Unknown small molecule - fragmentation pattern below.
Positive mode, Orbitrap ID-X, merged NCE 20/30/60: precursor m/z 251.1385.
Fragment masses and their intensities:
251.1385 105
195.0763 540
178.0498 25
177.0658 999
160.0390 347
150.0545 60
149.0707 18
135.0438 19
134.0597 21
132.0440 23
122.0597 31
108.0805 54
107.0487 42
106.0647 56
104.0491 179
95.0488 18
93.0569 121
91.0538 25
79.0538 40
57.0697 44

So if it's [M+H]+, the molecule itself is 251.1385 - 1.0073 = 250.1312 Da.
How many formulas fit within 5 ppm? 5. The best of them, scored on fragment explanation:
C8H19ClN6O +1.3 ppm, 55%
C7H19N6O2P +2.1 ppm, 66%
C13H18N2O3 -2.1 ppm, 87%
Fragments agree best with C13H18N2O3, which has 6 rings plus double bonds and a -2.1 ppm error.
Identify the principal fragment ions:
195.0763 C9H11N2O3+, loss of butene (C4H8)
177.0658 C9H9N2O2+, loss of C4H10O
160.0390 C9H6NO2+, loss of C4H13NO
150.0545 C8H8NO2+, loss of C5H11NO
106.0647 C7H8N+, loss of C6H11NO3
104.0491 C7H6N+, loss of C6H13NO3
93.0569 C6H7N+, loss of C7H12NO3
Give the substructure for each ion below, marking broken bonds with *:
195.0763 *NC(=O)Nc1cc(C(=O)O)ccc1C
177.0658 *NC(=O)Nc1cc(C(*)=O)ccc1C
160.0390 *C(=O)Nc1cc(C(*)=O)ccc1C
150.0545 *Nc1cc(C(=O)O)ccc1C
What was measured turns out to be Cc1ccc(C(=O)O)cc1NC(=O)NC(C)(C)C, i.e. C13H18N2O3.
